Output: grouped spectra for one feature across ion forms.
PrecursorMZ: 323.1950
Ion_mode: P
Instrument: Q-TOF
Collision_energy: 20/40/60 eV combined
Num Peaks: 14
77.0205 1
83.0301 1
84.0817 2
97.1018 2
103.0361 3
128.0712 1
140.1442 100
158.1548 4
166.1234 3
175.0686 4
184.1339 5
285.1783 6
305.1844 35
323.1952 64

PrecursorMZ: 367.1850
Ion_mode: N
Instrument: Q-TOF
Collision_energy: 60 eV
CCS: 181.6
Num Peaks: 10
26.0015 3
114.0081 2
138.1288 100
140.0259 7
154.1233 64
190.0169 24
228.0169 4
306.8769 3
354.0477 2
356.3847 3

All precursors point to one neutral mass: 322.1877 from 323.1950 as [M+H]+; 322.1868 from 367.1850 as [M+HCOO]-.
Formula	C15H25F3N2O2
Fragments	from the [M+H]+ precursor, 305.1844 C15H24F3N2O+; 184.1339 C10H18NO2+; 158.1548 C9H20NO+; 140.1442 C9H18N+
Smiles	CC(C)(C)C1CCN(C(=O)NCC2(C(F)(F)F)CC2)CC1O
